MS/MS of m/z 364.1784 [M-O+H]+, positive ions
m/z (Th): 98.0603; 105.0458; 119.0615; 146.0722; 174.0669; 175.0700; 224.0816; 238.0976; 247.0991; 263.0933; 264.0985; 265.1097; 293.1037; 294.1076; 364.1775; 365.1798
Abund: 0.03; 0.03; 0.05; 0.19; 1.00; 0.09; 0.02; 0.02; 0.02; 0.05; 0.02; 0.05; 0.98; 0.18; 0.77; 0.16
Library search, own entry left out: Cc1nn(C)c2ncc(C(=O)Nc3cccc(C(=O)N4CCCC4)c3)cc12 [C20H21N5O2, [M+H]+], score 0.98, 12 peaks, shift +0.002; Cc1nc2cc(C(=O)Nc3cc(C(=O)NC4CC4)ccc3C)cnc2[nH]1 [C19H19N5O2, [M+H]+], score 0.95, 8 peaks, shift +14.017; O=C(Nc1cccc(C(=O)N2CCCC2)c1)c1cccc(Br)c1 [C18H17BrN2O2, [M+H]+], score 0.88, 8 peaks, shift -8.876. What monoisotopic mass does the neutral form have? 379.1678. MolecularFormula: C17H25N5O3S. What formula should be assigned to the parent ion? C17H26N5O2S+. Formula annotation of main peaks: 174.0669 C9H8N3O+, 146.0722 C8H8N3+. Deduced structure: CNCC1CCN(S(=O)(=O)c2ccc(OCc3ncnn3C)cc2)CC1. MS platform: Bruker timsTOF Pro 2. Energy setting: 20/40/60 eV combined. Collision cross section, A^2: 199.3.
